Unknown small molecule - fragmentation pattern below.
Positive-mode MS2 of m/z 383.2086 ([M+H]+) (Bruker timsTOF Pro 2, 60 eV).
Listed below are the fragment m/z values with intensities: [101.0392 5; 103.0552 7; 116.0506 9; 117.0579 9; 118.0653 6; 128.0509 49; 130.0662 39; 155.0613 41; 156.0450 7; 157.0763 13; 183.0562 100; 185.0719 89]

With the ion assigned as [M+H]+, the free molecule has mass 383.2086 - 1.0073 = 382.2013.
Within 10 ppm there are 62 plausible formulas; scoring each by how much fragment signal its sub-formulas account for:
C14H26N10OS +0.4 ppm, 73%
C21H26N4O3 +2.2 ppm, 100%
C15H27N8O2P +4.9 ppm, 73%
C21H26F4N2 -4.9 ppm, 74%
C14H23FN10O2 +6.2 ppm, 73%
Result: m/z 185.0719 explained (C11H9N2O+, C21H26N4O3); not explained (C21H26F4N2).
The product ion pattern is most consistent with C21H26N4O3 (mass error +2.2 ppm, RDBE 11).
Peak-by-peak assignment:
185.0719 C11H9N2O+, loss of C10H18N2O2
183.0562 C11H7N2O+, loss of C10H20N2O2
157.0763 C10H9N2+, loss of C11H18N2O3
155.0613 C10H7N2+, loss of C11H20N2O3
130.0662 C9H8N+, loss of C12H19N3O3
128.0509 C9H6N+, loss of C12H21N3O3
117.0579 C8H7N+, loss of C13H20N3O3
Assigned: 8-[5-(methoxymethyl)-1-phenyl-1H-pyrazole-4-carbonyl]-2-methyl-2,8-diazaspiro[4.5]decan-1-one / C21H26N4O3 / COCc1c(C(=O)N2CCC3(CCN(C)C3=O)CC2)cnn1-c1ccccc1
